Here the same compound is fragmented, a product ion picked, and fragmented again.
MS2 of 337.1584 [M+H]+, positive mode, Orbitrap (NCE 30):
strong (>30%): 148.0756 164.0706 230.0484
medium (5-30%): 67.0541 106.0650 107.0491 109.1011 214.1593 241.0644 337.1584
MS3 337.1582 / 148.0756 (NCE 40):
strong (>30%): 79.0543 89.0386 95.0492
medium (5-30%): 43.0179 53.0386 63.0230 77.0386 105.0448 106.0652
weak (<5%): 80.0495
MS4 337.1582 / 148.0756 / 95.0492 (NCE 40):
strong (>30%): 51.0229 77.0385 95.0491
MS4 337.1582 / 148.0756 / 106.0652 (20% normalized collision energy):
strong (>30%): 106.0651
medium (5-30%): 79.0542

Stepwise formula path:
C17H25N2O3S+, minus C8H15NO2S gives C9H10NO+, minus C3H3N gives C6H7O+
C17H25N2O3S+, minus C8H15NO2S gives C9H10NO+, minus C2H2O gives C7H8N+
FORMULA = C17H24N2O3S
SMILES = CC(=O)NCc1ccc(S(=O)(=O)N2CC3(CCCCC3)C2)cc1
